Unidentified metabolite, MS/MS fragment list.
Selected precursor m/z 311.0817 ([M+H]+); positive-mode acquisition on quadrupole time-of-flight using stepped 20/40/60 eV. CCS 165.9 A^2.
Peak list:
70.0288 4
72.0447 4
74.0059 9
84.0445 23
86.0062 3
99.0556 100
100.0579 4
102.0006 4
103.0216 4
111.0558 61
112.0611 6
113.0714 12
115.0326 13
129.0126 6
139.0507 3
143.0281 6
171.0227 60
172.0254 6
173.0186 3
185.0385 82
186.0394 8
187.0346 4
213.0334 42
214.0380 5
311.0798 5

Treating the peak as [M+H]+ leaves a neutral of 311.0817 - 1.0073 = 310.0744 Da.
Tolerance 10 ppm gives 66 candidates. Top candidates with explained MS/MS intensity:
C9H15FN4O5S -1.0 ppm, 98%
C10H19N2O5PS -2.6 ppm, 97%
C12H14N4O4S +2.7 ppm, 98%
Tie-break: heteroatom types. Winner C12H14N4O4S (+2.7 ppm, RDBE 8); runner-up C9H15FN4O5S needs more element kinds.
Can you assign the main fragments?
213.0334 C8H9N2O3S+, loss of C4H6N2O
185.0385 C7H9N2O2S+, loss of C5H6N2O2
171.0227 C6H7N2O2S+, loss of C6H8N2O2
111.0558 C5H7N2O+, loss of C7H8N2O3S
99.0556 C4H7N2O+, loss of C8H8N2O3S
Our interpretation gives N-(5-methyl-1,2-oxazol-3-yl)-2-({[(5-methyl-1,2-oxazol-3-yl)carbamoyl]methyl}sulfanyl)acetamide (C12H14N4O4S): o1nc(NC(=O)CSCC(=O)Nc2cc(C)on2)cc1C
